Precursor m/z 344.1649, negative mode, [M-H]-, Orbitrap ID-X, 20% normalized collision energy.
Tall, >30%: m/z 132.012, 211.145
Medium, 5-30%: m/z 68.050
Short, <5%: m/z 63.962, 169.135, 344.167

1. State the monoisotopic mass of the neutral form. 345.1722
2. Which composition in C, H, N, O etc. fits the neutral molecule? C15H27N3O4S
3. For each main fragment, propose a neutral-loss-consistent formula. 211.145 C11H19N2O2-; 132.012 C4H6NO2S-; 68.050 C4H6N-
4. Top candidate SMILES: C1CC(C)(CC(=O)N2CC(=O)N(C(C)C)C(C)(C)C2)NS1(=O)=O
